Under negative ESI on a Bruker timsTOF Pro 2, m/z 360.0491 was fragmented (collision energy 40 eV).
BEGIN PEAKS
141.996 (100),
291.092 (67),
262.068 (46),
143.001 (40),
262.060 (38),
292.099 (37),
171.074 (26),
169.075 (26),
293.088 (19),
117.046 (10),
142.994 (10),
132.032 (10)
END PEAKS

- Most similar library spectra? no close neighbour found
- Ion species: [M-H]-
- Which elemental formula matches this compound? C13H16FN3O4S2
- Structure, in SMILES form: CS(=O)(=O)NC1CCCN(S(=O)(=O)c2ccc(C#N)cc2F)C1
- Any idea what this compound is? N-[1-(4-cyano-2-fluorobenzenesulfonyl)piperidin-3-yl]methanesulfonamide
